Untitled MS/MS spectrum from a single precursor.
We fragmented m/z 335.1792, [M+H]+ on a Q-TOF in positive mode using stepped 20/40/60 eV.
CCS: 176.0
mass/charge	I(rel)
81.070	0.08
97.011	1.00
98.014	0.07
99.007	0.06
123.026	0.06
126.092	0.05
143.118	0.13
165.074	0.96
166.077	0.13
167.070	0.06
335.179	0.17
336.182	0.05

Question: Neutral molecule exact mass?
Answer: 334.1715
Question: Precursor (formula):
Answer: C18H27N2O2S+
Question: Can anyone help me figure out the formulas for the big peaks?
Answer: 165.074 C10H13S+, 143.118 C7H15N2O+, 97.011 C5H5S+
Question: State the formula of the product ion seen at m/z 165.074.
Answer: C10H13S+
Question: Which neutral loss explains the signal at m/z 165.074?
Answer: C8H14N2O2
Question: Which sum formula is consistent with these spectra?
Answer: C18H26N2O2S
Question: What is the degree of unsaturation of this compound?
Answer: 7
Question: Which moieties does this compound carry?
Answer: amide, piperidine, thiophene
Question: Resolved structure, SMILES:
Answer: NC(=O)CC1CCN(C(=O)C2(c3cccs3)CCCCC2)CC1
